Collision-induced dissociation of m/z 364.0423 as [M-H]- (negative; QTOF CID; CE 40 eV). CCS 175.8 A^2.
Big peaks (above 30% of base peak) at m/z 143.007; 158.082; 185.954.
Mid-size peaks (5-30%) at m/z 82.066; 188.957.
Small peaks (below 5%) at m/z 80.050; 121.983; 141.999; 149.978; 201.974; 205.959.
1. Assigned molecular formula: C14H17ClFNO5S
2. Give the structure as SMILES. C(c1c(F)cccc1Cl)S(=O)(=O)N1CCCC1(COC)C(=O)O
